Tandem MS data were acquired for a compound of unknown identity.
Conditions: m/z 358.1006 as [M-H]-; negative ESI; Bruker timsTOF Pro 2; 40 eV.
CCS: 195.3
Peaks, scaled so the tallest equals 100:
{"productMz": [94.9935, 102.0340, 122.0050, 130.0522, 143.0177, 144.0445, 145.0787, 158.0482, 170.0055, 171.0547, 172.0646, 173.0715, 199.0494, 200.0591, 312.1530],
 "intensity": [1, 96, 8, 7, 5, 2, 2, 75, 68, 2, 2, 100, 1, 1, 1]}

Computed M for [M-H]-: 358.1006 + 1.0073 = 359.1079
95 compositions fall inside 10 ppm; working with C18H15F2N3O3 (-0.8 ppm; RDBE 12).
Interpreting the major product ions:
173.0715 C10H9N2O-, loss of C8H5F2NO2
170.0055 C7H2F2NO2-, loss of C11H12N2O
158.0482 C9H6N2O-, loss of C9H8F2NO2
122.0050 C6HFNO-, loss of C12H13FN2O2
Parts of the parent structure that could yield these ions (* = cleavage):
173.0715 *Cc1nn(C)c(=O)c2ccccc12
170.0055 *Oc1c(F)cc(NC(*)=O)cc1F
158.0482 *c1nn(C)c(=O)c2ccccc12
Conclusion: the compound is COc1c(F)cc(NC(=O)Cc2nn(C)c(=O)c3ccccc23)cc1F, formula C18H15F2N3O3.
